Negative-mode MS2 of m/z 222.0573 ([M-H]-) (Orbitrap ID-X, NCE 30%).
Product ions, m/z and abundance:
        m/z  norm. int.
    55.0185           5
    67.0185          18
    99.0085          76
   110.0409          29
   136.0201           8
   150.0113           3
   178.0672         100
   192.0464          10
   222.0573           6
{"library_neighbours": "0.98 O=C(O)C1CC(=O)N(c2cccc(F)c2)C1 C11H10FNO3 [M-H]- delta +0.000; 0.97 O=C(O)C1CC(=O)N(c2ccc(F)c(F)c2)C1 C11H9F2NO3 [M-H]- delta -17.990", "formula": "C11H10FNO3", "neutral_losses": "CH2O (formaldehyde) to 192.0464; CO2 (carbon dioxide) to 178.0672", "smiles": "O=C(O)C1CC(=O)N(c2ccc(F)cc2)C1"}
